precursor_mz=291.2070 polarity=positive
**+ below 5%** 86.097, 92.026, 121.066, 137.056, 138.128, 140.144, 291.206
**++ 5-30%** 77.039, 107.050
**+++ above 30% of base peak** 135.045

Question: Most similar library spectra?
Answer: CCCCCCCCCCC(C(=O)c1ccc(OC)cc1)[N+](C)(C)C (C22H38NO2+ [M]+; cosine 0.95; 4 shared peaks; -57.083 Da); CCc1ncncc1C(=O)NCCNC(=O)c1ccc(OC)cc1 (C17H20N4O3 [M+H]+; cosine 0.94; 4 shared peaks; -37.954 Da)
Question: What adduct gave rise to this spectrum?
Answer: [M+H]+
Question: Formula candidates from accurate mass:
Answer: C17H26N2O2 (+1.0 ppm), C12H27ClN6 (+4.0 ppm), C10H23FN8O (+6.3 ppm); 8 CHNOPSFCl formulas within 10 ppm
Question: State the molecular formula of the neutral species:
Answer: C17H26N2O2
Question: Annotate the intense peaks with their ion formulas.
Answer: 135.045 C8H7O2+; 107.050 C7H7O+; 77.039 C6H5+
Question: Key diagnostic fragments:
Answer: 135.045 = methylenedioxybenzyl or methoxybenzoyl; 77.039 = phenyl
Question: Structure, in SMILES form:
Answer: COc1ccc(C(=O)NCC2CCCN(C(C)C)C2)cc1
Question: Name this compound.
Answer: 4-methoxy-N-{[1-(propan-2-yl)piperidin-3-yl]methyl}benzamide
Question: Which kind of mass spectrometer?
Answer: Bruker timsTOF Pro 2
Question: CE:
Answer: 40 eV
Question: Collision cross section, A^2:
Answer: 170.8
